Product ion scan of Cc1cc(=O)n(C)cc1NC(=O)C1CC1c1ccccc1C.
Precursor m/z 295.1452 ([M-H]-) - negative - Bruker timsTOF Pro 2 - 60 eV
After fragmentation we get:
MZ	relative abundance	Annotation
115.0553	32.0	C9H7-
121.0405	7.8	C6H5N2O-
122.0494	100.0	C6H6N2O-
129.0715	3.0	C10H9-
149.0372	2.1	C7H5N2O2-
149.0405	2.3
156.0566	2.3
Ion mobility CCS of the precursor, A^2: 179.7
